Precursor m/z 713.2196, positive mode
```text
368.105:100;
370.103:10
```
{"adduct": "[2M+Na]+", "formula": "C17H19N3O3S", "instrument": "Bruker timsTOF Pro 2", "collision_energy": "40 eV", "ccs": "258.6"}
